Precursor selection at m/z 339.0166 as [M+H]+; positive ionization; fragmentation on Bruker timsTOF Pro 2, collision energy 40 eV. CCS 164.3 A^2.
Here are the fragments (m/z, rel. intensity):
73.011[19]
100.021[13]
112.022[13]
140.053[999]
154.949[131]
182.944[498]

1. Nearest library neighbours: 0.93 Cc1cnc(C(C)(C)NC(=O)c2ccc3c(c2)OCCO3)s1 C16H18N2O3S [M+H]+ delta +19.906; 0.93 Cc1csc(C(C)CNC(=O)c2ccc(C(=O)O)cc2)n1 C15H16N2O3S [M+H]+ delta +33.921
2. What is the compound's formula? C14H15BrN2OS
3. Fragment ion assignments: 182.944 C7H4BrO+; 154.949 C6H4Br+; 140.053 C7H10NS+
4. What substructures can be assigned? amide, benzene ring, thiazole, aryl bromide
5. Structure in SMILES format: Cc1csc(C(C)CNC(=O)c2ccccc2Br)n1
